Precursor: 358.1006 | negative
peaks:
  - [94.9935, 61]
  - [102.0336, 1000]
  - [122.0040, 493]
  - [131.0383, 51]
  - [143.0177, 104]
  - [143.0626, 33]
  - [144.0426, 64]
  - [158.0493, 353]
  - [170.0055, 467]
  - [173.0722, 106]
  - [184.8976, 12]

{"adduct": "[M-H]-", "neutral_mass": "359.1081", "formula": "C18H15F2N3O3", "precursor_ion": "C18H14F2N3O3-", "smiles": "COc1c(F)cc(NC(=O)Cc2nn(C)c(=O)c3ccccc23)cc1F", "instrument": "Bruker timsTOF Pro 2", "collision_energy": "60 eV", "ccs": "195.3"}
